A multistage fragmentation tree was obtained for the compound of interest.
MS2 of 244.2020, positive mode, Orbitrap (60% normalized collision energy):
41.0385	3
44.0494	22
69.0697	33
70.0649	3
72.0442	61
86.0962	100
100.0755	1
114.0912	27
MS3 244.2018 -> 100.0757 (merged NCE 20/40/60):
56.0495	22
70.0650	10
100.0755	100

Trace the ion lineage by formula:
C12H26N3O2+ -(C7H16N2O)-> C5H10NO+
adduct: [M+H]+
formula: C12H25N3O2
smiles: O1CCN(CCNC(=O)C(N)C(C)CC)CC1
